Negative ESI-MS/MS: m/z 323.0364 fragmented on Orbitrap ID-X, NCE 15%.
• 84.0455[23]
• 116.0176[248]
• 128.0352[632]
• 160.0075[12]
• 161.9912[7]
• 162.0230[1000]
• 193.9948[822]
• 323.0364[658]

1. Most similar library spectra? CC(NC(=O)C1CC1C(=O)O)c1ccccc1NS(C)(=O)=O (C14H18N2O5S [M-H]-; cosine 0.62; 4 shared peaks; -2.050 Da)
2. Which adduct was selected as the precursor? [M-H]-
3. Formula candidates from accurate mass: C14H5F5N4 (+0.7 ppm), C6H16Cl2FN6O2P (+1.0 ppm), C16H11F3O2S (+1.5 ppm), C10H16N2O6S2 (-4.0 ppm); 54 CHNOPSFCl formulas within 5 ppm
4. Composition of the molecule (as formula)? C10H16N2O6S2
5. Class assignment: Carboxylic acids and derivatives / Amino acids, peptides, and analogues
6. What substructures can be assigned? carboxylic acid, amide
7. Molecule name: N,N'-Diacetyl-L-cystine
8. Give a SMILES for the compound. C(SSCC(NC(C)=O)C(=O)O)C(NC(C)=O)C(=O)O
